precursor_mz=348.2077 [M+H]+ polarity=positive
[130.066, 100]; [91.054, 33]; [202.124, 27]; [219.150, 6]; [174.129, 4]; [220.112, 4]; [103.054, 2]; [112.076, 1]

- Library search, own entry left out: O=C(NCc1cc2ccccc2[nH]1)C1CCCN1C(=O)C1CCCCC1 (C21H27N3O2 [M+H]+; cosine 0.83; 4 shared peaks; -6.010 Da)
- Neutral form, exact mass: 347.1998
- What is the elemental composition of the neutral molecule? C22H25N3O
- Exercise: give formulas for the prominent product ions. 219.150 C13H19N2O+, 202.124 C13H16NO+, 174.129 C12H16N+, 130.066 C9H8N+, 91.054 C7H7+
- Substructure-indicative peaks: 91.054 = benzyl/tropylium
- Can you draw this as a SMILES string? O=C(NCc1cc2ccccc2[nH]1)C1CCN(Cc2ccccc2)CC1
- Which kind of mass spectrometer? Bruker timsTOF Pro 2
- Collision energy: 40 eV
- Collision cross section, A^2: 187.6
